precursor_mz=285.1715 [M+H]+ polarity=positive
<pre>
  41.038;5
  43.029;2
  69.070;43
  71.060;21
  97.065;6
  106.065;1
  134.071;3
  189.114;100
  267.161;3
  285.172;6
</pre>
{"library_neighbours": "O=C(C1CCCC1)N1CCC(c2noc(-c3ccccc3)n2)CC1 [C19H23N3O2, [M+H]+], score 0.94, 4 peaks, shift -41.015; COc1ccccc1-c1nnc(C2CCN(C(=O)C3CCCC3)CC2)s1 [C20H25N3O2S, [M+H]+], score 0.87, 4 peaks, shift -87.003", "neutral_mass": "284.1637", "formula": "C16H20N4O", "precursor_ion": "C16H21N4O+", "fragments": "189.114 C10H13N4+; 97.065 C6H9O+; 69.070 C5H9+; 41.038 C3H5+", "groups": "amide; benzene ring", "smiles": "C1CCCC1C(=O)Nc1ccccc1-c1n[nH]c(CC)n1", "instrument": "Orbitrap ID-X", "collision_energy": "merged NCE 20/30/60"}
